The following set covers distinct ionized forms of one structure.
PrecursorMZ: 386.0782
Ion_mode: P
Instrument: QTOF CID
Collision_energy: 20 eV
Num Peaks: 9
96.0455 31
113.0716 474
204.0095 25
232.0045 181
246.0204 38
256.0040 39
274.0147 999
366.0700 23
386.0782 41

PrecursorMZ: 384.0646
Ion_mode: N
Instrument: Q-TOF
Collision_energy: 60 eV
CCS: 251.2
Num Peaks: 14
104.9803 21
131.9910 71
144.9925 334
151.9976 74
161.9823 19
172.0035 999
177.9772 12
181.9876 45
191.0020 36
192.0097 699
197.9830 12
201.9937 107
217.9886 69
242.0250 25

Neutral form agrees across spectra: 385.0709 from 386.0782 as [M+H]+, 385.0719 from 384.0646 as [M-H]-.
formula	C16H14F3N3O3S
fragments	from the [M+H]+ precursor, 274.0147 C11H7F3NO2S+, 256.0040 C11H5F3NOS+, 246.0204 C10H7F3NOS+, 232.0045 C9H5F3NOS+, 113.0716 C5H9N2O+
smiles	Cc1cc(CNC(=O)CC2Sc3ccc(C(F)(F)F)cc3NC2=O)on1
